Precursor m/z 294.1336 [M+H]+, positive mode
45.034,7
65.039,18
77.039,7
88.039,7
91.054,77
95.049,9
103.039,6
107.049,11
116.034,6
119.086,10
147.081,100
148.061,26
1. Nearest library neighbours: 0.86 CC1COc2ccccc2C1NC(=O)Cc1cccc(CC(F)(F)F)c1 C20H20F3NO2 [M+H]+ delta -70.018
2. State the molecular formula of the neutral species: C15H19NO5
3. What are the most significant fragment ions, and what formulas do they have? 148.061 C5H10NO4+; 147.081 C10H11O+; 91.054 C7H7+
4. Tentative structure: C1(C)CC(NC(=O)COCC(=O)OC)c2ccccc2O1
5. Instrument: Orbitrap ID-X, MSn scans merged into one pseudo-MS2
6. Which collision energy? NCE 15/20/40/60 merged
